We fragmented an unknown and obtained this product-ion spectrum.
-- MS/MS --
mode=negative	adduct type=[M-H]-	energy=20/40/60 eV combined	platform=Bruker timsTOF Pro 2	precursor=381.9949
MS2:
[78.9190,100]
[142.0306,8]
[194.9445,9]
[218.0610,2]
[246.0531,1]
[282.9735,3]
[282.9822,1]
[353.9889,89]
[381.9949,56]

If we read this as [M-H]-, the neutral should be 381.9949 + 1.0073 = 383.0022 Da.
Elemental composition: C16H10BrN5O2, +1.0 ppm, RDBE 14.
Proposed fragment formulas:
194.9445 C8H4BrO-, loss of C8H5N5O
142.0306 C9H4NO-, loss of C7H5BrN4O
78.9190 Br-, loss of C16H9N5O2; bromide
Cleaved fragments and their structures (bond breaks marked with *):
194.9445 *c1cc2cc(Br)ccc2o1
Record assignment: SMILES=O=C(Nc1cccc(-c2nnn[nH]2)c1)c1cc2cc(Br)ccc2o1; formula=C16H10BrN5O2
